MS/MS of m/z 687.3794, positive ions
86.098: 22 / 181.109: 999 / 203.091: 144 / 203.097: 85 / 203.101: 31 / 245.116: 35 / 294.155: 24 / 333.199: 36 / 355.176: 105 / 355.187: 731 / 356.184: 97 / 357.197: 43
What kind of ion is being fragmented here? [2M+Na]+. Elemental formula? C16H24N6O2. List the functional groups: alcohol; tertiary amine; pyrrolidine. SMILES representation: C1(c2nc(CN3CCC(O)(Cn4ccnn4)C3)no2)CCCCC1. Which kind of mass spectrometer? Bruker timsTOF Pro 2. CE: 40 eV. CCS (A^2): 253.0.
